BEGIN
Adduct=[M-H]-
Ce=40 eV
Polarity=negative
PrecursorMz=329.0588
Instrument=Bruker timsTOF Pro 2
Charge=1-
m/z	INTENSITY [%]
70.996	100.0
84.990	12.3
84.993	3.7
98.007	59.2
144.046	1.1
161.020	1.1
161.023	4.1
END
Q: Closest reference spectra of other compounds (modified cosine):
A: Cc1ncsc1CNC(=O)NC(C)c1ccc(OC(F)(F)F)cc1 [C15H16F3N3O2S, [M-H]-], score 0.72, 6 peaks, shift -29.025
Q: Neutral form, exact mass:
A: 330.0650
Q: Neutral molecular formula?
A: C14H13F3N2O2S
Q: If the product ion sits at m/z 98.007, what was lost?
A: C10H8F3NO2
Q: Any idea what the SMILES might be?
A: Cc1ncsc1C(=O)NC(C)c1ccc(OC(F)(F)F)cc1
Q: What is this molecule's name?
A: 4-methyl-N-{1-[4-(trifluoromethoxy)phenyl]ethyl}-1,3-thiazole-5-carboxamide
